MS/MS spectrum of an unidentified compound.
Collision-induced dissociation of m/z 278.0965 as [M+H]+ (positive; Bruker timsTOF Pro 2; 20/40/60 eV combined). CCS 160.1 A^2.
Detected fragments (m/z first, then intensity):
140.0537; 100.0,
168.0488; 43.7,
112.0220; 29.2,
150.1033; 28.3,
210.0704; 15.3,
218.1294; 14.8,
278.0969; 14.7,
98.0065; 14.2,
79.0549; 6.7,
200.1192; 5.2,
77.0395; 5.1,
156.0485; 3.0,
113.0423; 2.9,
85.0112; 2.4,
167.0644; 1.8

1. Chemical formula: C13H15N3O2S
2. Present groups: thiazole
3. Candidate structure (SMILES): O=c1sc2c(n1Cc1noc(C3CC3)n1)CCCC2
